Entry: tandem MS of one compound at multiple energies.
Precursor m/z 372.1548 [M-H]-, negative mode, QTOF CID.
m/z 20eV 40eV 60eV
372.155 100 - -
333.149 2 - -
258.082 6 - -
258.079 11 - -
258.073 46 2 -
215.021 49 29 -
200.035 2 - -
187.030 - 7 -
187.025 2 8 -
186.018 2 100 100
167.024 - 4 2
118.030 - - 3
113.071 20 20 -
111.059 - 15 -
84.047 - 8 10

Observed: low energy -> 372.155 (C17H21F3N3O3-) base peak; high energy -> 186.018 (C8H3F3NO-) base peak.
{"fragments": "215.021 C9H4F3NO2-, 186.018 C8H3F3NO-, 113.071 C5H9N2O-", "formula": "C17H22F3N3O3", "smiles": "CC(C)Oc1ccc(CNC(=O)N2CCNC(=O)C2C)c(C(F)(F)F)c1"}
